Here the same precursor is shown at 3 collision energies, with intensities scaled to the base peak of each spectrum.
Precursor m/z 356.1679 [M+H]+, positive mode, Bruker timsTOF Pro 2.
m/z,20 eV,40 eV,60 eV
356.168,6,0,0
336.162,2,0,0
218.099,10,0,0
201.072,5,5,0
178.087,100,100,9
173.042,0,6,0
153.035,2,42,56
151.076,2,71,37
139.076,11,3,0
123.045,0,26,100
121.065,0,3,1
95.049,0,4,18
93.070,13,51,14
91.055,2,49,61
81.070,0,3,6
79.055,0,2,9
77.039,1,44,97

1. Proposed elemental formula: C18H23F2NO4
2. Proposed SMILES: CCOc1cccc(CNC(=O)C2CC23CCOCC3)c1OC(F)F
3. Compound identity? N-{[2-(difluoromethoxy)-3-ethoxyphenyl]methyl}-6-oxaspiro[2.5]octane-1-carboxamide
